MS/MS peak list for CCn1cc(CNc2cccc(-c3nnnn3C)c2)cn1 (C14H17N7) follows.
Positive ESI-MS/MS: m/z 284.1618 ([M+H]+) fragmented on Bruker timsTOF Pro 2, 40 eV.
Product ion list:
**large (> 30 %)** 81.046 [C4H5N2+]	109.077 [C6H9N2+]	131.061	132.069	133.076	241.146
**medium (5–30 %)** 105.058 [C7H7N+]	160.088
CCS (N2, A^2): 165.1
